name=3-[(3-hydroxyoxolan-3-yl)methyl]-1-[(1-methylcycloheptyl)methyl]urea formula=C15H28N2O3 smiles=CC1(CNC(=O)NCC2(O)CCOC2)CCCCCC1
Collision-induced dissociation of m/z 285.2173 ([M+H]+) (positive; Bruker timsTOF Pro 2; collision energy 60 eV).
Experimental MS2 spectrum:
+++ (> 30 %): 67.042 [C4H5N+]; 69.070 [C5H9+]; 70.065 [C4H8N+]; 82.065 [C5H8N+]; 83.050 [C5H7O+]
++ (5–30 %): 71.049 [C4H7O+]; 80.050 [C5H6N+]
+ (≤ 5 %): 81.057 [C5H7N+]; 83.085 [C6H11+]; 90.049
